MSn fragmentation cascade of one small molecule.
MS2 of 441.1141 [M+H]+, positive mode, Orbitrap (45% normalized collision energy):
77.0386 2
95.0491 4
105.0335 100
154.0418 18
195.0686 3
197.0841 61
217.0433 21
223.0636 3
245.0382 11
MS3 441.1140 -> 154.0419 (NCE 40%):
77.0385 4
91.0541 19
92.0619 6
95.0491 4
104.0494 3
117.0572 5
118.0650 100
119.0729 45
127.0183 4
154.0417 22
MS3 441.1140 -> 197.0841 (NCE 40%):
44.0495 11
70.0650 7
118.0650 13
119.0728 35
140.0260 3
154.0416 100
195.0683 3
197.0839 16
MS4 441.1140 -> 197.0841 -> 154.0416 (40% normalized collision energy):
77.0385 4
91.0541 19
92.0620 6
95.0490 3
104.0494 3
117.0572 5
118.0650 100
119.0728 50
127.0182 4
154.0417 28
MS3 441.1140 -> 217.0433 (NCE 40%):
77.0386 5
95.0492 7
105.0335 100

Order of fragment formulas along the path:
C22H22ClN4O2S+ -(C14H13N3O2S)-> C8H9ClN+
C22H22ClN4O2S+ -(C12H8N2O2S)-> C10H14ClN2+ -(C2H5N)-> C8H9ClN+
C22H22ClN4O2S+ -(C11H13ClN2O)-> C11H9N2OS+
Write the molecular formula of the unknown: C22H21ClN4O2S
Structure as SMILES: O=C(Nc1nc(CC(=O)N2CCN(c3ccccc3Cl)CC2)cs1)c1ccccc1
